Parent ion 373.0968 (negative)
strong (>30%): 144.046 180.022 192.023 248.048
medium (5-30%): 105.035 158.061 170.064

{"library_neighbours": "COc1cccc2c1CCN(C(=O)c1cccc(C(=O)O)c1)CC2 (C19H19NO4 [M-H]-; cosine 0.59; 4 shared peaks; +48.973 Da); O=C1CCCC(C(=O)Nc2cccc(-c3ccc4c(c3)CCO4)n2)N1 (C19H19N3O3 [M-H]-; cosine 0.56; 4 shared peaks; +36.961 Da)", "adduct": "[M+HCOO]-", "formula": "C15H18ClFN2O3", "fragments": "248.048 C13H11ClNO2-; 180.022 C9H7ClNO-; 144.046 C9H6NO-", "rdbe": "7", "smiles": "Cc1ccc(C(=O)N2CCCC(O)(CC(N)=O)C2)c(F)c1Cl", "instrument": "Bruker timsTOF Pro 2", "collision_energy": "60 eV", "ccs": "180.4"}
